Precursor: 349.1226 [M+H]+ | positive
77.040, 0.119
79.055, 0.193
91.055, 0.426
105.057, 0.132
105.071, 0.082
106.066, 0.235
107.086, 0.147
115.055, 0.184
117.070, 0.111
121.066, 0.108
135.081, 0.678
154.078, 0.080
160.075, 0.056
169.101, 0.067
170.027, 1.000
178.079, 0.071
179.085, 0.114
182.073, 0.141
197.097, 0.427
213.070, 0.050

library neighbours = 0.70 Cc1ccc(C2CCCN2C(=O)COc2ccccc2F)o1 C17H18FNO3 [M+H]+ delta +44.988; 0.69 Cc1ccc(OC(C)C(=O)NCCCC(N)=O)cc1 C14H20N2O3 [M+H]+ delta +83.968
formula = C17H20N2O4S
fragments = 170.027 C7H8NO2S+, 135.081 C9H11O+, 115.055 C9H7+, 107.086 C8H11+, 106.066 C7H8N+, 105.057 C7H7N+, 91.055 C7H7+, 79.055 C6H7+
diagnostic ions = 91.055 = benzyl/tropylium, 77.040 = phenyl
smiles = Cc1cccc(OC(C)C(=O)NCc2cccc(S(N)(=O)=O)c2)c1
instrument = Bruker timsTOF Pro 2
collision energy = 40 eV
ccs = 188.4
